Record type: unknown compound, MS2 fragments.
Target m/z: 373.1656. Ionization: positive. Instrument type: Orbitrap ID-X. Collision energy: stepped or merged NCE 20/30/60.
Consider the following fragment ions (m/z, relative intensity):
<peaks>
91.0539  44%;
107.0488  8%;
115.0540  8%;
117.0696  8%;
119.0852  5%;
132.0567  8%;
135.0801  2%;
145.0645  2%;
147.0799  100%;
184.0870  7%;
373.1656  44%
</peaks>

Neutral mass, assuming [M+H]+: 373.1656 - 1.0073 = 372.1583 Da.
Candidates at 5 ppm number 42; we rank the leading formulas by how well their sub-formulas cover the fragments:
C12H18F2N10O2 +0.3 ppm, 100%
C22H20N4O2 -0.8 ppm, 100%
C17H20F4N4O +2.7 ppm, 100%
Equal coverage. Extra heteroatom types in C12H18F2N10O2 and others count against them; C22H20N4O2 stands (-0.8 ppm, RDBE 15).
Main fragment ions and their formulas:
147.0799 C10H11O+, loss of C12H10N4O
117.0696 C9H9+, loss of C13H12N4O2
115.0540 C9H7+, loss of C13H14N4O2
107.0488 C7H7O+, loss of C15H14N4O
91.0539 C7H7+, loss of C15H14N4O2
Annotation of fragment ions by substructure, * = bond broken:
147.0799 *C1(c2ccc(OC)cc2)CC1
117.0696 *c1ccc(C2(*)CC2)cc1
115.0540 *c1ccc(C2(*)CC2)cc1
107.0488 *c1ccc(OC)cc1
Best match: COc1ccc(C2(c3nc(-c4cccc(-c5ccnn5C)c4)no3)CC2)cc1 [C22H20N4O2]
